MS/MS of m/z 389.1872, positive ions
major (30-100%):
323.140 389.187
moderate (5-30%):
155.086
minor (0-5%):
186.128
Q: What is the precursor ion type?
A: [M+H]+
Q: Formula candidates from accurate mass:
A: C24H24N2O3 (+3.2 ppm), C13H24N8O6 (-5.0 ppm), C18H35Cl2FOS (+7.6 ppm), C16H31ClF2N2O2S (+9.4 ppm); 96 CHNOPSFCl formulas within 10 ppm
Q: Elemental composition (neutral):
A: C24H24N2O3
Q: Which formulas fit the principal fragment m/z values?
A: 323.140 C19H19N2O3+, 155.086 C12H11+
Q: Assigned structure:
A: O=C(CN1C(=O)C2C3C=CC(C3)C2C1=O)N(C)CCc1cccc2ccccc12
Q: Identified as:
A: 2-{3,5-dioxo-4-azatricyclo[5.2.1.0,2,6]dec-8-en-4-yl}-N-methyl-N-[2-(naphthalen-1-yl)ethyl]acetamide
Q: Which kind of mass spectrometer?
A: Bruker timsTOF Pro 2
Q: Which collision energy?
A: 20 eV
Q: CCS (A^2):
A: 184.6
